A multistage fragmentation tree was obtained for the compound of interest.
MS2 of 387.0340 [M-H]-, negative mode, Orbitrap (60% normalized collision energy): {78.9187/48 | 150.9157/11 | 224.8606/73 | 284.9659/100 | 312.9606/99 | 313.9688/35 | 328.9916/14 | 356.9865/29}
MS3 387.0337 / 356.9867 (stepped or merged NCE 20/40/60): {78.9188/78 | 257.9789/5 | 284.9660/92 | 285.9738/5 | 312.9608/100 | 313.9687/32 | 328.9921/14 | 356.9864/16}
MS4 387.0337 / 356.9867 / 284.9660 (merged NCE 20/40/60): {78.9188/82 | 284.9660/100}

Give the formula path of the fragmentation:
C18H16BrN2O3-, minus C2H6 gives C16H10BrN2O3-
{"formula": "C18H17BrN2O3", "smiles": "COc1cc(Nc2ccnc3ccc(Br)cc23)cc(OC)c1OC", "name": "SGC-GAK-1"}
